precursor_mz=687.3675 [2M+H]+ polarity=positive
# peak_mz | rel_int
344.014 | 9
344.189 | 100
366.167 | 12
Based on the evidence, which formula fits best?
C18H22FN5O
Which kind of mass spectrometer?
Bruker timsTOF Pro 2
Which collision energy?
60 eV
CCS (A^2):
242.3
